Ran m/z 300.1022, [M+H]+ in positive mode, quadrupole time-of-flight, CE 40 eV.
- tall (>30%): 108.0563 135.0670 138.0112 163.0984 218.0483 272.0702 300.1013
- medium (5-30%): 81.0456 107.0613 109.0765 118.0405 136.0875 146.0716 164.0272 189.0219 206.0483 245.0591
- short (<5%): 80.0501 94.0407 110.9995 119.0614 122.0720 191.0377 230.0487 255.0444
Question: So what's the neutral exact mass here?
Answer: 299.0938
Question: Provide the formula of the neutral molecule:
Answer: C15H14ClN5
Question: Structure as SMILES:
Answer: CCn1cc(Nc2ccnc(-c3cccc(Cl)c3)n2)cn1
